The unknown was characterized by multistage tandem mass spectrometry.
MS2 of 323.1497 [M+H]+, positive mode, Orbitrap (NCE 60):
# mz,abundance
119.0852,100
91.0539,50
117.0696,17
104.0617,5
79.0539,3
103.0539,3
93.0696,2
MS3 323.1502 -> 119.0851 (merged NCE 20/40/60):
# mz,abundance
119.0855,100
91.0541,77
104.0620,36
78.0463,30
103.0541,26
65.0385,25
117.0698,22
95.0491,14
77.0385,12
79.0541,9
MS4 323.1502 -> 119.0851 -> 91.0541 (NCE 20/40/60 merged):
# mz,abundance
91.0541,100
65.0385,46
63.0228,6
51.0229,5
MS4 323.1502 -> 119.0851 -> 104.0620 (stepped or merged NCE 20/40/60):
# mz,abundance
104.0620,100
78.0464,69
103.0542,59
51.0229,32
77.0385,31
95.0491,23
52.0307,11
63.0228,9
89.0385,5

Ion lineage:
C18H19N4O2+ -(C9H8N4O2)-> C9H11+ -(C2H4)-> C7H7+
C18H19N4O2+ -(C9H8N4O2)-> C9H11+ -(CH3)-> C8H8+
Candidate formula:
C18H18N4O2
Give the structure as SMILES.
c1cccc(-c2nnc(CC(=O)NCc3ccc(CC)cc3)o2)n1
Which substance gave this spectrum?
N-[(4-ETHYLPHENYL)METHYL]-2-[5-(PYRIDIN-2-YL)-1,3,4-OXADIAZOL-2-YL]ACETAMIDE
